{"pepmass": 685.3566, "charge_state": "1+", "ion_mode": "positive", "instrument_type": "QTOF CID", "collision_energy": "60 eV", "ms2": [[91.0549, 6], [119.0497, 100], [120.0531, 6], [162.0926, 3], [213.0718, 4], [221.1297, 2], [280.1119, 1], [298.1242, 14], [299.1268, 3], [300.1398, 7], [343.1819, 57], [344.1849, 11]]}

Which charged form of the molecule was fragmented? [2M+H]+. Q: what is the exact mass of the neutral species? 342.1744. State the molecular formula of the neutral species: C20H23FN2O2. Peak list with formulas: 343.1819 C20H24FN2O2+, 300.1398 C18H19FNO2+, 298.1242 C18H17FNO2+, 119.0497 C8H7O+. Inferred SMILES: CN(C)Cc1cccc(C(=O)N2CC(O)CC2c2ccc(F)cc2)c1.
